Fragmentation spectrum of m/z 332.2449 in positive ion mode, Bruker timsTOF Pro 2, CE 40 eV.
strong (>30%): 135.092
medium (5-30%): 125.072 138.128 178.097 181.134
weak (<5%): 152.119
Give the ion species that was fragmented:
[M+H]+
Best-fit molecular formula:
C18H29N5O
Proposed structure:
C=C(C)CN1CCC(NC(=O)NCc2cn3c(n2)CCCC3)CC1
